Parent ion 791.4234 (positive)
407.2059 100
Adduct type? [2M+Na]+
Molecular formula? C21H28N4O3
Note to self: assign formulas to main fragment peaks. 407.2059 C21H28N4NaO3+
Which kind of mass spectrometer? Bruker timsTOF Pro 2
Collision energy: 40 eV
Collision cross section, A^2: 271.0
